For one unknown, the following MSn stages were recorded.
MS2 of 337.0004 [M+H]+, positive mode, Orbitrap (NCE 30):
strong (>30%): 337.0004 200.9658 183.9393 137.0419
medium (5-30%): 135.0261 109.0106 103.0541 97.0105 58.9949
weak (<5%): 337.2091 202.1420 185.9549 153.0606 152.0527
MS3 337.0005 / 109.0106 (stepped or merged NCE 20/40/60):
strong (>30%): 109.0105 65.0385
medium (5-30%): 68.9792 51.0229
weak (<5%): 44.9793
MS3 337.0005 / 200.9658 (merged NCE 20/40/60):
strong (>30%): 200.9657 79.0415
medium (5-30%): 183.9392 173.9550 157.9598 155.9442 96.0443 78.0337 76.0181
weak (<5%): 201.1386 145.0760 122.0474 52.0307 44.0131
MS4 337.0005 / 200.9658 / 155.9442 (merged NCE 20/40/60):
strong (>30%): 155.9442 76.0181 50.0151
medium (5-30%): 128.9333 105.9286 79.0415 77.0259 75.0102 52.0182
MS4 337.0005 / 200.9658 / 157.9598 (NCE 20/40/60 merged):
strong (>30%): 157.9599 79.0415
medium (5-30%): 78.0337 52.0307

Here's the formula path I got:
C14H14BrN2OS+, minus C8H9BrN2O gives C6H5S+
C14H14BrN2OS+, minus C8H8S gives C6H6BrN2O+, minus CH3NO gives C5H3BrN+
C14H14BrN2OS+, minus C8H8S gives C6H6BrN2O+, minus CHNO gives C5H5BrN+
FORMULA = C14H13BrN2OS
SMILES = O=C(NCC1(c2ccsc2)CC1)c1cncc(Br)c1
